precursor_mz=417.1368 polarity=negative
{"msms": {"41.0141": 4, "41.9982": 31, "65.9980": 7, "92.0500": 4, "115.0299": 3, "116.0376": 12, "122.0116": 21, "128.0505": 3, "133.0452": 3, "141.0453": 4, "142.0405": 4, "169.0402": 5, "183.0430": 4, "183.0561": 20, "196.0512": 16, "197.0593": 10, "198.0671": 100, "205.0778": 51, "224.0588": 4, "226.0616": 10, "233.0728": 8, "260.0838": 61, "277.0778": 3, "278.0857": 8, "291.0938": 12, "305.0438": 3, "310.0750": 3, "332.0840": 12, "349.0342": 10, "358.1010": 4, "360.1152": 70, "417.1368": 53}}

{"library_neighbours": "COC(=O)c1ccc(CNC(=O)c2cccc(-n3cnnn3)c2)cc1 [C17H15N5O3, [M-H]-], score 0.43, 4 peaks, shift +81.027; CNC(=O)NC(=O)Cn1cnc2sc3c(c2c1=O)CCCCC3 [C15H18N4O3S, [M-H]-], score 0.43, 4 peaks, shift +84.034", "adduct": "[M-H]-", "candidate_formulas": "C23H19FN4O3 (-0.1 ppm), C18H28ClF4O2P (-2.6 ppm), C17H30Cl2F2N2OS (+4.0 ppm), C16H24F2N6OS2 (+4.7 ppm); 96 CHNOPSFCl formulas within 5 ppm", "formula": "C23H19FN4O3", "fragments": "360.1152 C21H15FN3O2-; 260.0838 C13H11FN3O2-; 198.0671 C11H8N3O-", "smiles": "C#CCNC(=O)c1cccc(-c2noc(C3CC(=O)N(C)C3c3ccc(F)cc3)n2)c1", "instrument": "Orbitrap ID-X", "collision_energy": "stepped or merged NCE 20/30/60"}
